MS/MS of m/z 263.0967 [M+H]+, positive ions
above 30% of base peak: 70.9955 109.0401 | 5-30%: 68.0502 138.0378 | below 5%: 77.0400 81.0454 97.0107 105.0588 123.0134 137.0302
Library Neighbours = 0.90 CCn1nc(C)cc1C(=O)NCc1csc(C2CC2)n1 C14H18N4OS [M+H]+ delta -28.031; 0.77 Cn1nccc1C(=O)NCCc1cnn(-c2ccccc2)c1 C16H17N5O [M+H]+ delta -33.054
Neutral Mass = 262.0888
Formula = C12H14N4OS
Groups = amide, pyrazole, thiazole
Smiles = Cn1ccc(C(=O)NCc2csc(C3CC3)n2)n1
Instrument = Bruker timsTOF Pro 2
Collision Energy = 60 eV
Ccs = 159.1
